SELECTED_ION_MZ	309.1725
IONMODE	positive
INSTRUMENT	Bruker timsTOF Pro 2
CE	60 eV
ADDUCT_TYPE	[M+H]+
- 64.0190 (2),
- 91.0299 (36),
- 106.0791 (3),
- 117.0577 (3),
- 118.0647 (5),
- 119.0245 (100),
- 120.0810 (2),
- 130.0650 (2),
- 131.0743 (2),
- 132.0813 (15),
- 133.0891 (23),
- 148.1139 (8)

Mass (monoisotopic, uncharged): 308.1637. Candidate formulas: C12H22F2N4O3 (-2.5 ppm), C10H22ClFN8 (+4.0 ppm), C18H20N4O (+4.9 ppm), C10H24N6O3S (+7.0 ppm), C13H20F4N4 (+9.1 ppm); 24 CHNOPSFCl formulas within 10 ppm. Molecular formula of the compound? C18H20N4O. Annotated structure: Cc1cccc(N2CCN(C(=O)c3c[nH]c(C#N)c3)CC2)c1C.
